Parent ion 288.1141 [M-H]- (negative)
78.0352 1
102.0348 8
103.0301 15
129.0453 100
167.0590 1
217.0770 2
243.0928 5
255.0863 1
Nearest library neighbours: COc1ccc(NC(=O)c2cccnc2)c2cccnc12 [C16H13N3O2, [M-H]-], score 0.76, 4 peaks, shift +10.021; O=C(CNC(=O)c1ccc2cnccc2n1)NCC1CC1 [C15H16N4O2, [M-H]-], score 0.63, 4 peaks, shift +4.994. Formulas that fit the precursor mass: C10H16F5N3O (+0.1 ppm), C18H15N3O (-0.5 ppm), C7H20FN5O4S (-2.2 ppm), C7H17F2N5O5 (+5.5 ppm), C12H20ClN3O3 (+7.1 ppm); 25 CHNOPSFCl formulas within 10 ppm. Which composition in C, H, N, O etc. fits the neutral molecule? C18H15N3O. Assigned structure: O=C(NC1CC1c1ccccc1)c1ccnc2ccncc12. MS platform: Bruker timsTOF Pro 2. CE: 60 eV. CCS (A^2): 173.8.
